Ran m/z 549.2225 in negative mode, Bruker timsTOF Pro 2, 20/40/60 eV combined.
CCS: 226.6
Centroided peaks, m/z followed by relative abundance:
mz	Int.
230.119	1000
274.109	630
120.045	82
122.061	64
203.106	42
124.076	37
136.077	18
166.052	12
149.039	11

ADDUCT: [2M-H]-
FORMULA: C15H17NO4
FRAGMENTS: 274.109 C15H16NO4-, 230.119 C14H16NO2-, 203.106 C13H15O2-, 122.061 C7H8NO-, 120.045 C7H6NO-
SMILES: O=C(O)C1c2ccoc2CCN1C(=O)C1CC2CC2C1
